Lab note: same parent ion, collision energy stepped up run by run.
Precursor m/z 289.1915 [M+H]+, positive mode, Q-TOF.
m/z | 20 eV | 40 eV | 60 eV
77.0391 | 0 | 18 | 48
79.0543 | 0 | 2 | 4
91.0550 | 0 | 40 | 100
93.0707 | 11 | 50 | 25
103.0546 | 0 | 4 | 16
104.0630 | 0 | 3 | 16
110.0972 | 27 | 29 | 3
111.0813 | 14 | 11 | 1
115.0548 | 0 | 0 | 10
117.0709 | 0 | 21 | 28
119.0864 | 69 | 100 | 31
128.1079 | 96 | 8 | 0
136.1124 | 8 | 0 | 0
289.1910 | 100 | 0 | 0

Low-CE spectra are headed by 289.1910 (C17H25N2O2+); high-CE spectra are headed by 91.0550 (C7H7+).
Fragments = 128.1079 C7H14NO+, 119.0864 C9H11+, 117.0709 C9H9+, 115.0548 C9H7+, 111.0813 C7H11O+, 110.0972 C7H12N+, 104.0630 C8H8+, 103.0546 C8H7+
Formula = C17H24N2O2
Smiles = CCc1ccccc1CNC(=O)NCC1CC2CCC1O2
